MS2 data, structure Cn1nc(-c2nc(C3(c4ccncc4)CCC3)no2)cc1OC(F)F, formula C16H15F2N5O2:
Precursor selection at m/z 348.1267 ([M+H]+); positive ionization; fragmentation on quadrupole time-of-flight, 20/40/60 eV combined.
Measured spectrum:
348.127:99 (C16H16F2N5O2+)
320.096:100 (C14H12F2N5O2+)
269.091:14
268.084:4 (C13H10N5O2+)
198.067:3
175.032:61
147.056:23
131.061:17 (C5H8FN2O+)
130.064:3 (C9H8N+)
125.035:35
117.058:4
105.049:9
104.050:4
79.043:2
Ion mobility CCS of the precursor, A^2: 188.5
